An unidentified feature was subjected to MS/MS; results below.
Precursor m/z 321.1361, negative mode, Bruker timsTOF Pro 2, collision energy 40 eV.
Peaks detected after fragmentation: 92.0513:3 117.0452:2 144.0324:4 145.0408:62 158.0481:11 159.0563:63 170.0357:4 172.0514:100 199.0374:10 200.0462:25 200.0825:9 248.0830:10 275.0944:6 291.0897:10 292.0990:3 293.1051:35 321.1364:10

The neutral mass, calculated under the [M-H]- assumption, is 321.1361 + 1.0073 = 322.1434 Da.
Elemental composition C18H18N4O2 (+1.2 ppm, RDBE 12), picked from 39 formulas within 10 ppm.
So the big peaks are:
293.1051 C16H13N4O2-, loss of ethylene (C2H4)
200.0462 C10H6N3O2-, loss of C8H11N
199.0374 C10H5N3O2-, loss of C8H12N
172.0514 C9H6N3O-, loss of C9H11NO
159.0563 C9H7N2O-, loss of C9H10N2O
158.0481 C9H6N2O-, loss of C9H11N2O
145.0408 C8H5N2O-, loss of C10H12N2O
Cleaved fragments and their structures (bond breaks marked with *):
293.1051 *N(Cc1nc2ccccc2c(=O)[nH]1)C(=O)c1ccnc(C)c1
200.0462 *C(=O)N(*)Cc1nc2ccccc2c(=O)[nH]1
199.0374 *C(=O)N(*)Cc1nc2ccccc2c(=O)[nH]1
172.0514 *N(*)Cc1nc2ccccc2c(=O)[nH]1
Record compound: N-ethyl-2-methyl-N-[(4-oxo-3,4-dihydroquinazolin-2-yl)methyl]pyridine-4-carboxamide [C18H18N4O2] CCN(Cc1nc2ccccc2c(=O)[nH]1)C(=O)c1ccnc(C)c1
